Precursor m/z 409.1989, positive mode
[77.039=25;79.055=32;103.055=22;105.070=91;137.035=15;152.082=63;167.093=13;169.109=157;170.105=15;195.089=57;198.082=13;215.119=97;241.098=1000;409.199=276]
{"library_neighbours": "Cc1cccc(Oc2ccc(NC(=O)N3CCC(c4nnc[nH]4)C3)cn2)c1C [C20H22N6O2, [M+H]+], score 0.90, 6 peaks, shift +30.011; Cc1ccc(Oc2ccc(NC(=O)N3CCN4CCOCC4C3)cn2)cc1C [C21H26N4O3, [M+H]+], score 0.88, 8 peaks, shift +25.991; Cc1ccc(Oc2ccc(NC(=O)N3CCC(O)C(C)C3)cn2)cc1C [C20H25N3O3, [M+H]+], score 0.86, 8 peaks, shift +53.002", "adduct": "[M+H]+", "candidate_formulas": "C20H32Cl2F2N2 (+1.4 ppm), C21H24N6O3 (+1.6 ppm), C13H31ClF2N6O2S (+7.5 ppm); 113 CHNOPSFCl formulas within 10 ppm", "formula": "C21H24N6O3", "diagnostic_ions": "77.039 = phenyl", "rdbe": "13", "groups": "urea, benzene ring, pyridine, piperidine", "smiles": "Cc1ccc(Oc2ccc(NC(=O)N3CCC(c4nc(=O)[nH][nH]4)CC3)cn2)cc1C", "instrument": "Bruker timsTOF Pro 2", "collision_energy": "stepped 20/40/60 eV", "ccs": "198.4"}
